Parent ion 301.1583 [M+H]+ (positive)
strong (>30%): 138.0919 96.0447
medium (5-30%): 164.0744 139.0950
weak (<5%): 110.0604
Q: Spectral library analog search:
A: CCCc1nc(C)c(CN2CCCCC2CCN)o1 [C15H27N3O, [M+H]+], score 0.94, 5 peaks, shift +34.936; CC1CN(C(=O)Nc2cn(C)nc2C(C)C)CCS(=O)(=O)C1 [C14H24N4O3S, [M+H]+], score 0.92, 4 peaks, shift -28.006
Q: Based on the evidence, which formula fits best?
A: C14H24N2O3S
Q: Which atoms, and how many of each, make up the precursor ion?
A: C14H25N2O3S+
Q: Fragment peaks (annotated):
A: 164.0744 C6H14NO2S+, 138.0919 C8H12NO+, 96.0447 C5H6NO+
Q: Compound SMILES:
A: CCCc1nc(C)c(CN2CCC(CS(C)(=O)=O)C2)o1
Q: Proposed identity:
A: 5-{[3-(methanesulfonylmethyl)pyrrolidin-1-yl]methyl}-4-methyl-2-propyl-1,3-oxazole
Q: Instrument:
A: Bruker timsTOF Pro 2
Q: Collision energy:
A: 20/40/60 eV combined
Q: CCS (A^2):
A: 172.4
